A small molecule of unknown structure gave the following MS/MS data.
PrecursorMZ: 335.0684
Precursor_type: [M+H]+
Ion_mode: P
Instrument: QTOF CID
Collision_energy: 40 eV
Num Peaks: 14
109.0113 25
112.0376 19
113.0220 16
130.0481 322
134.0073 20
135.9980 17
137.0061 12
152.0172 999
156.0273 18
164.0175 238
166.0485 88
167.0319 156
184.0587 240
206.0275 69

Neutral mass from [M+H]+: 335.0684 - 1.0073 = 334.0611 Da.
10 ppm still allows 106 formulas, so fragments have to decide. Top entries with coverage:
C12H12F2N2O7 -0.4 ppm, 100%
C15H14N2O5S -3.6 ppm, 100%
C13H13F3N2O3S +3.7 ppm, 100%
C11H10F4N6S -3.8 ppm, 100%
Coverage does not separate C13H13F3N2O3S from C12H12F2N2O7; the formula is C13H13F3N2O3S (+3.7 ppm, RDBE 7).
Can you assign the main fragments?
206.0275 C10H8NO2S+, loss of C3H6F3NO
167.0319 C6H6F3O2+, loss of C7H8N2OS
166.0485 C6H7F3NO+, loss of C7H7NO2S
130.0481 C3H7F3NO+, loss of C10H7NO2S
Putative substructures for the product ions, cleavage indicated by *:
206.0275 *C(=O)CCn1sc2ccccc2c1=O
166.0485 *CCC(=O)NCC(*)C(F)(F)F
130.0481 *NCC(O)C(F)(F)F
Answer: 3-(3-oxo-2,3-dihydro-1,2-benzothiazol-2-yl)-N-[(2S)-3,3,3-trifluoro-2-hydroxypropyl]propanamide; C13H13F3N2O3S; C(O)(CNC(=O)CCn1sc2ccccc2c1=O)C(F)(F)F
